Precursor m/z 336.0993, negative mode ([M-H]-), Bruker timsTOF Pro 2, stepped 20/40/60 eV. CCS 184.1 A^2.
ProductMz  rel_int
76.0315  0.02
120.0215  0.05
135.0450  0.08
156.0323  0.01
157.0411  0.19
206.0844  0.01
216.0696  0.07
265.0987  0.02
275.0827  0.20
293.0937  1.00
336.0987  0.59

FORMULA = C18H15N3O4
FRAGMENTS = 157.0411 C9H5N2O-; 135.0450 C8H7O2-
RDBE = 13
SMILES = COC(=O)c1ccc(C(=O)Nc2ccc(-c3nnco3)cc2C)cc1
NAME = methyl 4-{[2-methyl-4-(1,3,4-oxadiazol-2-yl)phenyl]carbamoyl}benzoate
